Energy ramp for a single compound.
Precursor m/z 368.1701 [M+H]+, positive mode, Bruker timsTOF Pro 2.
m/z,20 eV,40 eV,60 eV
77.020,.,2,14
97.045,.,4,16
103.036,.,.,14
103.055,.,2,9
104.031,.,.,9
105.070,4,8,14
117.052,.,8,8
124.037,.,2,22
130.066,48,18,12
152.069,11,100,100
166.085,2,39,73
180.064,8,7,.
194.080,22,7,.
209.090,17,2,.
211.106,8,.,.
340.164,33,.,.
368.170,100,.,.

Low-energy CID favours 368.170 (C17H21F3N5O+), whereas high-energy CID favours 152.069 (C6H9F3N+).
Give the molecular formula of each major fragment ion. 194.080 C8H11F3NO+, 166.085 C7H11F3N+, 152.069 C6H9F3N+, 124.037 C4H5F3N+, 105.070 C8H9+, 103.036 C5H5F2+, 97.045 C6H6F+, 77.020 C3H3F2+. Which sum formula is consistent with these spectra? C17H20F3N5O. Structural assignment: Cc1ccc(Cc2nnn(CC(=O)N3CCCC(C(F)(F)F)C3)n2)cc1. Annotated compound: 2-{5-[(4-methylphenyl)methyl]-2H-1,2,3,4-tetrazol-2-yl}-1-[3-(trifluoromethyl)piperidin-1-yl]ethan-1-one.
